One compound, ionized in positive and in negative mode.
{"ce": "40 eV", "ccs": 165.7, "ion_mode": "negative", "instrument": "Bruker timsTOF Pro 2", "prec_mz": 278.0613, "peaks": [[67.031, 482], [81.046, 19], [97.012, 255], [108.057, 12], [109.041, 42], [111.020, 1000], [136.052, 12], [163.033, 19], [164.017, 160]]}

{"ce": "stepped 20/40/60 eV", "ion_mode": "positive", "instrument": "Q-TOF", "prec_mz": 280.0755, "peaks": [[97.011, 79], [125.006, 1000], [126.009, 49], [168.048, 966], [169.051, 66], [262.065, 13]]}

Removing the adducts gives 279.0686 from 278.0613 as [M-H]-; 279.0682 from 280.0755 as [M+H]+.
- Top-ranked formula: C12H13N3O3S
- Note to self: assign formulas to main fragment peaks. from the [M-H]- precursor, 111.020 C4H3N2O2-, 109.041 C5H5N2O-, 97.012 C5H5S-, 67.031 C3H3N2-
- Elucidated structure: Cc1csc(C(=O)NCCn2cnc(C(=O)O)c2)c1
